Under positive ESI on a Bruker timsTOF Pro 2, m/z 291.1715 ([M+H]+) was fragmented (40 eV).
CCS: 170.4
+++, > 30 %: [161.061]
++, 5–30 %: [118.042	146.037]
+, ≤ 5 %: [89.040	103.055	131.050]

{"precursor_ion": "C16H23N2O3+", "fragments": "161.061 C10H9O2+; 146.037 C9H6O2+; 118.042 C8H6O+", "formula": "C16H22N2O3", "groups": "amide, methoxy, secondary amine, benzene ring, furan", "smiles": "COc1cccc2cc(CNC(C(N)=O)C(C)(C)C)oc12"}
